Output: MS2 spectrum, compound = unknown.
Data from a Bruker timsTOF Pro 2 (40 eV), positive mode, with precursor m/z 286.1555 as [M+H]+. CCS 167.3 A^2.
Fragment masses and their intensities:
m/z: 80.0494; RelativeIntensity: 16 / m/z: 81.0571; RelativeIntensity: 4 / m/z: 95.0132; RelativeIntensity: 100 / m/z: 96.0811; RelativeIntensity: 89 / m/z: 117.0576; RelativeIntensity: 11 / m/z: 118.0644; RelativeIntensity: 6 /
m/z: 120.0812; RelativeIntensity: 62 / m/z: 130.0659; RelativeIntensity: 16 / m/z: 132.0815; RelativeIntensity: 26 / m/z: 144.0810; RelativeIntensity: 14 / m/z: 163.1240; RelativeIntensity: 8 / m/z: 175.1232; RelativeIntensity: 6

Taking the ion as [M+H]+, the neutral mass is 286.1555 - 1.0073 = 285.1482 Da.
Only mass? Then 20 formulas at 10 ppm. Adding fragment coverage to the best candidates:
C16H19N3O2 +1.7 ppm, 98%
C13H20FN3O3 -2.3 ppm, 90%
C11H20ClN7 +4.7 ppm, 90%
Fragment-based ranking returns C16H19N3O2; error = +1.7 ppm, RDBE = 9.
Which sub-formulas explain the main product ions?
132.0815 C9H10N+, loss of C7H10N2O2
130.0659 C9H8N+, loss of C7H12N2O2
120.0812 C8H10N+, loss of C8H10N2O2
96.0811 C6H10N+, loss of C10H10N2O2
95.0132 C5H3O2+, loss of C11H17N3
Here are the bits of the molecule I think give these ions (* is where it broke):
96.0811 *CC1CCN(C)C1*
95.0132 *C(=O)c1ccco1
Identity: N-{[(2R,3S)-1-methyl-2-(pyridin-3-yl)pyrrolidin-3-yl]methyl}furan-2-carboxamide, C16H19N3O2, structure CN1CCC(CNC(=O)c2ccco2)C1c1cccnc1.
